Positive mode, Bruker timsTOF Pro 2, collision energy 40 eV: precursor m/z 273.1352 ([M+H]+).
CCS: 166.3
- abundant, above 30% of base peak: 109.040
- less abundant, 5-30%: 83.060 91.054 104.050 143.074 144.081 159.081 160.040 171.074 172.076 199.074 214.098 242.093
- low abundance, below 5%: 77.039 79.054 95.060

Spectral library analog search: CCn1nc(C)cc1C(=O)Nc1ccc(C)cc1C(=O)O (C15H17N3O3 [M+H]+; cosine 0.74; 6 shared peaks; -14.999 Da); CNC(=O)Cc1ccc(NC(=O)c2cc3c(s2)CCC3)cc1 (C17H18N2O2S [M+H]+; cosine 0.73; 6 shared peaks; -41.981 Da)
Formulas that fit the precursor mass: C14H16N4O2 (+2.2 ppm), C12H21N2O3P (-3.9 ppm), C11H20ClF3N2 (+4.5 ppm), C13H20O6 (+7.1 ppm), C7H21FN6S2 (+9.6 ppm); 19 CHNOPSFCl formulas within 10 ppm
Empirical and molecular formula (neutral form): C14H16N4O2
Any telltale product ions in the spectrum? 77.039 = phenyl
Structure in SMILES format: CNC(=O)c1ccc(C)c(NC(=O)c2ccnn2C)c1
